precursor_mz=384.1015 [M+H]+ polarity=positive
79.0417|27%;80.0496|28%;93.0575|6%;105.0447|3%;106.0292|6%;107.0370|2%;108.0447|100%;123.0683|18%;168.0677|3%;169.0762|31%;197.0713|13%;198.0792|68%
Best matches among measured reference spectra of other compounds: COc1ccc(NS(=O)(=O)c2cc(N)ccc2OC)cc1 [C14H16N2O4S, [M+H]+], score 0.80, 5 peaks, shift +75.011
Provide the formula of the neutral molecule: C19H17N3O4S
Annotated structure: COc1ccccc1NS(=O)(=O)c1ccc(NC(=O)c2ccncc2)cc1
Which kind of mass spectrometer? Bruker timsTOF Pro 2
Collision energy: 60 eV
Collision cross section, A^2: 187.2
